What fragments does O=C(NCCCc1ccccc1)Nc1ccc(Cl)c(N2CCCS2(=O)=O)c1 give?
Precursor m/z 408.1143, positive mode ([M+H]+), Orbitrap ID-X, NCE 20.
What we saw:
| m/z | Abundance (%) | Annotation |
| :-: | :-: | :-: |
| 136.1122 | 100 | C9H14N+ |
| 408.1152 | 22 | C19H23ClN3O3S+ |
| 247.0304 | 9 | C9H12ClN2O2S+ |
| 91.0543 | 5 | C7H7+ |
| 119.0856 | 3 | C9H11+ |
| 155.0371 | 2 | C7H8ClN2+ |
